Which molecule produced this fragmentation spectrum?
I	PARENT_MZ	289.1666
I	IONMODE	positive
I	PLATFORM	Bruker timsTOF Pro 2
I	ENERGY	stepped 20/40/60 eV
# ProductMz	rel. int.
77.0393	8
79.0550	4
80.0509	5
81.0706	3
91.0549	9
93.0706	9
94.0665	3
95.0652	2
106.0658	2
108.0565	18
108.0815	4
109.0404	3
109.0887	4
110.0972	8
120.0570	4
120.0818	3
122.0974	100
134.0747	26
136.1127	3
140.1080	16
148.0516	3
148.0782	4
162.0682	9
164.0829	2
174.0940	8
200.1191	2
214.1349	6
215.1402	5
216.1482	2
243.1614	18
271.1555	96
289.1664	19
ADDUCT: [M+H]+
FORMULA: C15H20N4O2
SMILES: Cn1cc(-c2cc(CN3CCC(O)(C4CC4)C3)on2)cn1
NAME: 3-cyclopropyl-1-{[3-(1-methyl-1H-pyrazol-4-yl)-1,2-oxazol-5-yl]methyl}pyrrolidin-3-ol
